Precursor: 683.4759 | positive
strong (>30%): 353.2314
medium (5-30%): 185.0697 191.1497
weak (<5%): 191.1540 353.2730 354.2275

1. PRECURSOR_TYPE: [2M+Na]+
2. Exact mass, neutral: 330.2420
3. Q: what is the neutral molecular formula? C19H30N4O
4. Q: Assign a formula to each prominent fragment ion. 353.2314 C19H30N4NaO+, 185.0697 C9H10N2NaO+
5. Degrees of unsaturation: 7
6. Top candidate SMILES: Cc1ccncc1C(C)NC(=O)N1CCC(N2CCCCC2)CC1
7. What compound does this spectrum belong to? N-[1-(4-methylpyridin-3-yl)ethyl]-[1,4'-bipiperidine]-1'-carboxamide
8. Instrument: Bruker timsTOF Pro 2
9. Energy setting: stepped 20/40/60 eV
10. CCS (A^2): 264.9
